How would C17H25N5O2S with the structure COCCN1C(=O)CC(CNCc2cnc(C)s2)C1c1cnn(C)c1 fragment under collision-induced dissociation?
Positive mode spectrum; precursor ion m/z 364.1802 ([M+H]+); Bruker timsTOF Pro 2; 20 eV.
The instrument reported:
95.061 (35, C5H7N2+), 112.022 (64, C5H6NS+), 141.049 (100, C6H9N2S+), 142.086 (21, C7H12NO2+), 143.044 (3), 154.085 (3, C8H12NO2+), 178.097 (10, C9H12N3O+), 192.114 (12, C10H14N3O+), 224.139 (91, C11H18N3O2+), 236.137 (3), 253.167 (37, C12H21N4O2+), 289.111 (33, C14H17N4OS+), 364.181 (17, C17H26N5O2S+)
